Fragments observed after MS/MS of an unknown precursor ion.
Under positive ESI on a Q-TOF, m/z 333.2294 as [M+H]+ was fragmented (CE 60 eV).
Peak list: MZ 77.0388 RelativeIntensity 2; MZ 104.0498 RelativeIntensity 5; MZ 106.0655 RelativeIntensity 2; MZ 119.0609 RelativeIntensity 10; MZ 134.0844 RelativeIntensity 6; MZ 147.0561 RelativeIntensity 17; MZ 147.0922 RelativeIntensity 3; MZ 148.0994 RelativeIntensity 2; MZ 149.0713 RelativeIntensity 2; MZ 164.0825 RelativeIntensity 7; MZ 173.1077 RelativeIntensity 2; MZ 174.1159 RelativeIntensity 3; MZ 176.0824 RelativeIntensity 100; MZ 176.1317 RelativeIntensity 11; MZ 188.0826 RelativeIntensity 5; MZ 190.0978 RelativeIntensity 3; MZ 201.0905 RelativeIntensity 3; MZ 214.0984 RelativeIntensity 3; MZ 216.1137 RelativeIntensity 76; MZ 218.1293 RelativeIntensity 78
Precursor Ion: C18H29N4O2+
Formula: C18H28N4O2
Smiles: Cc1cc(CNC(=O)N2CCCC2(C)CO)cc(N2CCCC2)n1
